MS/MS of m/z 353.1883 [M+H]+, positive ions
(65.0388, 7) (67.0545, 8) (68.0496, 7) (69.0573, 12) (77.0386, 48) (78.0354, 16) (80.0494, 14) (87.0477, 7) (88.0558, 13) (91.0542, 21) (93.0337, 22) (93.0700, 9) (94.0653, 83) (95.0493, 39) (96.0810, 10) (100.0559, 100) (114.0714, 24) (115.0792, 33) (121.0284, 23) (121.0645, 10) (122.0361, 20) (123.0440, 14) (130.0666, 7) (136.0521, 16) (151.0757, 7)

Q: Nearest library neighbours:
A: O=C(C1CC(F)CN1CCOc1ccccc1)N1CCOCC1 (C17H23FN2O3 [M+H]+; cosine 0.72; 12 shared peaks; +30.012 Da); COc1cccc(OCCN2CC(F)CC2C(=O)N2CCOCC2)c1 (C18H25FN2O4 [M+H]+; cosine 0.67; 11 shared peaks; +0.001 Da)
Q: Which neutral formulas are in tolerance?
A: C19H21FN6 (-0.4 ppm), C18H25FN2O4 (+3.4 ppm), C13H25F5N2O3 (+7.1 ppm), C14H27F2N4O2P (-8.4 ppm), C9H24F4N8S (+8.4 ppm); 47 CHNOPSFCl formulas within 10 ppm
Q: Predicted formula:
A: C18H25FN2O4
Q: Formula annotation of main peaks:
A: 121.0284 C7H5O2+, 115.0792 C6H10FN+, 114.0714 C6H9FN+, 100.0559 C5H7FN+, 95.0493 C6H7O+, 94.0653 C6H8N+, 93.0337 C6H5O+, 77.0386 C6H5+
Q: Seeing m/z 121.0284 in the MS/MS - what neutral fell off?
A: C11H21FN2O2
Q: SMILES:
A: COc1ccccc1OCCN1CC(F)CC1C(=O)N1CCOCC1
Q: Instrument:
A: Bruker timsTOF Pro 2
Q: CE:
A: 60 eV
Q: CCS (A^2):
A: 179.4
